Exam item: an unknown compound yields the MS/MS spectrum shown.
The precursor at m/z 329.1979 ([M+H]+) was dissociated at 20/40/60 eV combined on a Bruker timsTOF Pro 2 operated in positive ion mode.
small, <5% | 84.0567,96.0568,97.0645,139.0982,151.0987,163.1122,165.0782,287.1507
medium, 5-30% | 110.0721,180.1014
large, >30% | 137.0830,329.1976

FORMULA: C18H24N4O2
SMILES: Cc1ccc(C(C)C)c(OCC(=O)N2CCn3c(C)nnc3C2)c1
NAME: 2-[5-methyl-2-(propan-2-yl)phenoxy]-1-{3-methyl-5H,6H,7H,8H-[1,2,4]triazolo[4,3-a]pyrazin-7-yl}ethan-1-one
